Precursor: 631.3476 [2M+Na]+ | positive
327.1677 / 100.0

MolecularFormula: C17H24N2O3. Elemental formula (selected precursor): C34H48N4NaO6+. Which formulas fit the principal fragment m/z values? 327.1677 C17H24N2NaO3+. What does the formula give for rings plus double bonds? 7. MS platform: Bruker timsTOF Pro 2. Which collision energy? 20 eV. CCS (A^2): 243.5.
